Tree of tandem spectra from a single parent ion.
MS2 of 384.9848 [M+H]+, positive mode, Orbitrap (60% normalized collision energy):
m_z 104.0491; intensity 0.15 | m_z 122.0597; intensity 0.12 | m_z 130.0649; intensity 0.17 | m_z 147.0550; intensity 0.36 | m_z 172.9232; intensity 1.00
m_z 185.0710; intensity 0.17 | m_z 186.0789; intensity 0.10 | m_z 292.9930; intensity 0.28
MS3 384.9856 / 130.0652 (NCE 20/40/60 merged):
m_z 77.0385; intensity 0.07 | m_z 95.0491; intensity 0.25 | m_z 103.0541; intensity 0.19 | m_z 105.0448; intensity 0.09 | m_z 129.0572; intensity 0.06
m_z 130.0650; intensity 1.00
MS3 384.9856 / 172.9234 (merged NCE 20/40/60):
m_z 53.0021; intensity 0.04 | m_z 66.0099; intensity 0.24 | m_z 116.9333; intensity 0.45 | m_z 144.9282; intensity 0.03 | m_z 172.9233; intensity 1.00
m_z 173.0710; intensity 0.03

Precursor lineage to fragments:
C14H14BrN2O4S+, minus C5H6BrNO4S gives C9H8N+
C14H14BrN2O4S+, minus C9H12N2O2S gives C5H2BrO2+
Empirical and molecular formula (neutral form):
C14H13BrN2O4S
Give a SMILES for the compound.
O=C(Nc1cccc(N2CCCS2(=O)=O)c1)c1ccc(Br)o1
